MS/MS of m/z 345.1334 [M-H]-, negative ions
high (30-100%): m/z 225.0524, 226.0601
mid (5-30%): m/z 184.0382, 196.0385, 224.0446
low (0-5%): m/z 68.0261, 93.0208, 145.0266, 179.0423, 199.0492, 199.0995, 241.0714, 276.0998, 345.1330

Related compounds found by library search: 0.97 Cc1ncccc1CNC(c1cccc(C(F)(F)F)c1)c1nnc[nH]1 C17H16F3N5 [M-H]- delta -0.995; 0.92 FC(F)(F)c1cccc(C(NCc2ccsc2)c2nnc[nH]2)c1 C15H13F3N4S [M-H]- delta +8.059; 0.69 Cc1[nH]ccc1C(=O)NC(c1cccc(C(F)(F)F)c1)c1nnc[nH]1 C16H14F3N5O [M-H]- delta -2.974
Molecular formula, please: C18H17F3N4
Exercise: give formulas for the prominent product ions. 226.0601 C10H7F3N3-; 224.0446 C10H5F3N3-; 199.0995 C11H11N4-; 184.0382 C9H5F3N-
Hydrogen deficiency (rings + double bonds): 11
Anyone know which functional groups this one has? secondary amine; benzene ring; trifluoromethyl
What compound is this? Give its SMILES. Cc1ccccc1CNC(c1cccc(C(F)(F)F)c1)c1nnc[nH]1
Structure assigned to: [(2-methylphenyl)methyl][(4H-1,2,4-triazol-3-yl)[3-(trifluoromethyl)phenyl]methyl]amine
MS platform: Bruker timsTOF Pro 2
CE: 40 eV
Collision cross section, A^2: 182.1
